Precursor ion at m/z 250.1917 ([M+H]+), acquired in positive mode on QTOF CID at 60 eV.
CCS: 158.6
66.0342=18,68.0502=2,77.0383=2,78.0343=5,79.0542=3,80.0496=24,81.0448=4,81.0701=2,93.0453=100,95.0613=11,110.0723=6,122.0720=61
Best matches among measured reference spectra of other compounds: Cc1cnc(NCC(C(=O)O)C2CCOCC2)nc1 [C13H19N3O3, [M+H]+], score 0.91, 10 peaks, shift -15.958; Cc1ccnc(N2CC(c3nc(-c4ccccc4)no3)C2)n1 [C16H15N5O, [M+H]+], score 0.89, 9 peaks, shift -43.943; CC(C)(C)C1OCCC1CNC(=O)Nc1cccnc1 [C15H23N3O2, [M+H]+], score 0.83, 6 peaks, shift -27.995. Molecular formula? C14H23N3O. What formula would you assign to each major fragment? 122.0720 C6H8N3+; 95.0613 C5H7N2+; 93.0453 C5H5N2+; 80.0496 C5H6N+; 66.0342 C4H4N+. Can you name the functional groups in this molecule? pyrimidine. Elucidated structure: Cc1ccnc(NCC2CCOC2C(C)(C)C)n1.
